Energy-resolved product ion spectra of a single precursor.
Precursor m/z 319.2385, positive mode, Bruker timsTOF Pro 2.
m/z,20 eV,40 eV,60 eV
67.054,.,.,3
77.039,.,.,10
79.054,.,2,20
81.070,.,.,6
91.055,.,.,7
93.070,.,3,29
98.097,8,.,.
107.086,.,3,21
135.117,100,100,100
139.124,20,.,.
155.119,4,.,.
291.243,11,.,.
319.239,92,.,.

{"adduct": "[M+H]+", "fragments": "291.243 C18H31N2O+; 139.124 C8H15N2+; 135.117 C10H15+; 107.086 C8H11+; 93.070 C7H9+; 79.054 C6H7+", "formula": "C19H30N2O2", "smiles": "CC(=O)NCC1CCN(C(=O)C23CC4CC(CC(C4)C2)C3)CC1", "name": "N-{[1-(adamantane-1-carbonyl)piperidin-4-yl]methyl}acetamide"}
